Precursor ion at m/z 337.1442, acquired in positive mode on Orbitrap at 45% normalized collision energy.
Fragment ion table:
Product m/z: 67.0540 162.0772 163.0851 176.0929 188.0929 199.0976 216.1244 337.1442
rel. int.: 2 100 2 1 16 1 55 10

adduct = [M+H]+
formula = C14H20N6O2S
smiles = Cn1ncc2c(N3CCC(NS(=O)(=O)C4CC4)CC3)ncnc21
name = N-(1-{1-methyl-1H-pyrazolo[3,4-d]pyrimidin-4-yl}piperidin-4-yl)cyclopropanesulfonamide
